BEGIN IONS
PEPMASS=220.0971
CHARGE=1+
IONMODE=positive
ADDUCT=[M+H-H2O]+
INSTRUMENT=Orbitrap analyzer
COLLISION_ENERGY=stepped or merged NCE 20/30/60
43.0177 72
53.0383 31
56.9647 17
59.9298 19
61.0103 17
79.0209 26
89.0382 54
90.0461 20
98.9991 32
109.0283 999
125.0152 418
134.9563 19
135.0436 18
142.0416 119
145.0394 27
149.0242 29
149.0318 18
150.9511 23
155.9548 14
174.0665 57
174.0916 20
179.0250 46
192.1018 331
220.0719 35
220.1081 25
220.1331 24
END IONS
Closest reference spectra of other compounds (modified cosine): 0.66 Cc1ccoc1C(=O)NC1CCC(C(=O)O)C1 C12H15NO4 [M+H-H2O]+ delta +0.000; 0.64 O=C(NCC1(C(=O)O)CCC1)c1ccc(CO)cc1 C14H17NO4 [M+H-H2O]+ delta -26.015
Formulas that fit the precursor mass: C12H15NO4 (+1.2 ppm), C10H17F2NOS (+2.1 ppm), C9H16FNO5 (-3.6 ppm), C13H11N5 (-4.5 ppm), C7H16ClN5O2 (+4.8 ppm)
Which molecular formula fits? C12H15NO4
Q: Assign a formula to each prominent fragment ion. 192.1018 C11H14NO2+, 109.0283 C6H5O2+, 53.0383 C4H5+, 43.0177 C2H3O+
Neutral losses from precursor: CO (carbon monoxide) to 192.1018
Assigned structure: Cc1occc1C(=O)NC1(C(=O)O)CCCC1
